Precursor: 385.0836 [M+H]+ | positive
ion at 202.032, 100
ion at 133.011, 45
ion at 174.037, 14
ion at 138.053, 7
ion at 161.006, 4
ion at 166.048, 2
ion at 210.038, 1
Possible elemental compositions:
C25H11F3O (+0.3 ppm), C17H15F3N2O3S (+2.0 ppm), C12H11ClF2N10O (-2.8 ppm); 97 CHNOPSFCl formulas within 5 ppm
Neutral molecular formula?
C17H15F3N2O3S
Give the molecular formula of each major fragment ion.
202.032 C11H8NOS+, 138.053 C5H7F3N+
Report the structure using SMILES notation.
Cc1nc(-c2ccccc2)c(C(=O)N2CC(C(=O)O)C(C(F)(F)F)C2)s1
Which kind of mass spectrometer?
Orbitrap ID-X
Which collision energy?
NCE 45%
